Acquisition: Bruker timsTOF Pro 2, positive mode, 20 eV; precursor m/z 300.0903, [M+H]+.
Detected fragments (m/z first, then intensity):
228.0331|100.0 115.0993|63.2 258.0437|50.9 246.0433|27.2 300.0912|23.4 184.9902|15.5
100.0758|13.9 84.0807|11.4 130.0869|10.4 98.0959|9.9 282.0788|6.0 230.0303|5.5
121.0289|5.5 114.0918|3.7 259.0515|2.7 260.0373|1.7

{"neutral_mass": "299.0827", "precursor_ion": "C13H18NO5S+", "fragments": "258.0437 C10H12NO5S+, 228.0331 C9H10NO4S+, 115.0993 C6H13NO+", "formula": "C13H17NO5S", "rdbe": "6", "groups": "carboxylic acid; sulfonamide; benzene ring; morpholine", "smiles": "CCC1CN(S(=O)(=O)c2cccc(C(=O)O)c2)CCO1"}
